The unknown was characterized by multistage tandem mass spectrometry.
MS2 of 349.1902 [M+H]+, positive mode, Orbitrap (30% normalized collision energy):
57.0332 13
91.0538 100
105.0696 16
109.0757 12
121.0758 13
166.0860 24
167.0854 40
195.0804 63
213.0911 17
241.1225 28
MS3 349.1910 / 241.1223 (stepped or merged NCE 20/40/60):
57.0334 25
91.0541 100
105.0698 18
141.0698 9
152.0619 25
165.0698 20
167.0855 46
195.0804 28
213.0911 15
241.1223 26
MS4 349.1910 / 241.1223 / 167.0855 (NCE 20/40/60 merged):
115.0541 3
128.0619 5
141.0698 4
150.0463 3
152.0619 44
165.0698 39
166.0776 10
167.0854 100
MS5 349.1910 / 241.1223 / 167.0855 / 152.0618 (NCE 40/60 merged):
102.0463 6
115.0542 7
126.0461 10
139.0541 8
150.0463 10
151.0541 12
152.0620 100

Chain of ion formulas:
C22H25N2O2+, minus C6H8N2 gives C16H17O2+, minus C3H6O2 gives C13H11+, minus CH3 gives C12H8+
Formula: C22H24N2O2
Report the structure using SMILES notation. CCOc1cccc(CNCc2ccccn2)c1OCc1ccccc1
